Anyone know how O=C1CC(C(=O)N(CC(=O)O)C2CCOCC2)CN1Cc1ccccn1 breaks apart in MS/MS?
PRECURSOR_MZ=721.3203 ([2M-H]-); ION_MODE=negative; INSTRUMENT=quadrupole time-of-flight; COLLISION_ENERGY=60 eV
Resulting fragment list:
142.0899,11 152.1094,10 158.0835,61 173.0720,39 182.1186,24 196.0980,26 201.0676,58 202.0618,11 203.0836,100 210.1352,2 232.1101,6 316.1660,44 360.1554,56
